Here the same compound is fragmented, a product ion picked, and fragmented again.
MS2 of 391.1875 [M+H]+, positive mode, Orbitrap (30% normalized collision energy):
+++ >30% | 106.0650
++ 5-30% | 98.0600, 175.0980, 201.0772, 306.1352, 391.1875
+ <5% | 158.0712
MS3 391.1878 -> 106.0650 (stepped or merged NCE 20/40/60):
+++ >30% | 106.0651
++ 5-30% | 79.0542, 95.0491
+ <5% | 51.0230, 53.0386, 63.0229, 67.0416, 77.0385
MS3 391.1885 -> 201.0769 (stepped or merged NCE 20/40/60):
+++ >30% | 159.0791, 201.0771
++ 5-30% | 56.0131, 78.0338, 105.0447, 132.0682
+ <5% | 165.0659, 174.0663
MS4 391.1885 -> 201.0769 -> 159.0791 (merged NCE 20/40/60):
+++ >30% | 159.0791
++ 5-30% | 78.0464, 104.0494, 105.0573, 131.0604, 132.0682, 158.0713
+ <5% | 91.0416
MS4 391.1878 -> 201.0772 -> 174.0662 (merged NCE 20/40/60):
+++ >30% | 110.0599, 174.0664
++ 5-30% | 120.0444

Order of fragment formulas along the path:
C21H23N6O2+ -(C14H15N5O2)-> C7H8N+
C21H23N6O2+ -(C11H14N2O)-> C10H9N4O+ -(CNO)-> C9H9N3+
C21H23N6O2+ -(C11H14N2O)-> C10H9N4O+ -(CHN)-> C9H8N3O+
FORMULA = C21H22N6O2
SMILES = O=C(NCc1ccc(-n2ccnc2)nc1)Nc1ccc(CN2CCCC2=O)cc1
